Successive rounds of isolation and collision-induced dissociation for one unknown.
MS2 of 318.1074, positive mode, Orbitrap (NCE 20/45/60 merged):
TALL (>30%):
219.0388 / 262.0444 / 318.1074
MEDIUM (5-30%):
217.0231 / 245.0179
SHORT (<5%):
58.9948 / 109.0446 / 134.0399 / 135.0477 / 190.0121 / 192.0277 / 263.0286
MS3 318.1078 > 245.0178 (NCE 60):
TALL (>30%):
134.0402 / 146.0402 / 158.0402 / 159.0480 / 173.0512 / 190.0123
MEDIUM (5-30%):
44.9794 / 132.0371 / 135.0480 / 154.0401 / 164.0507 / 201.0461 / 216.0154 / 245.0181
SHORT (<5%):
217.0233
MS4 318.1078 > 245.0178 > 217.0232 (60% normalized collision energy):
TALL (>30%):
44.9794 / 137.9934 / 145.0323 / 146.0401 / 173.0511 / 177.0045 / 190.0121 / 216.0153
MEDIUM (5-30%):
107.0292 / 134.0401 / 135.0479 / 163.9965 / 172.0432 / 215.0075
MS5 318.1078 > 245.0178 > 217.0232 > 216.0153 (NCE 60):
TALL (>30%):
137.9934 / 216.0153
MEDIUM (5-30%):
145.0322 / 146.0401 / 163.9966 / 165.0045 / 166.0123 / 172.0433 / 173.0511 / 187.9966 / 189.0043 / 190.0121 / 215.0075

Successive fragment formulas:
C16H17FN3OS+ -(C4H11N)-> C12H6FN2OS+ -(CO)-> C11H6FN2S+ -(H)-> C11H5FN2S+
What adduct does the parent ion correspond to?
[M+H]+
Empirical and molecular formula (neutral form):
C16H16FN3OS
Can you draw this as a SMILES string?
CC(C)(C)NC(=O)c1csc2nc(-c3ccc(F)cc3)cn12
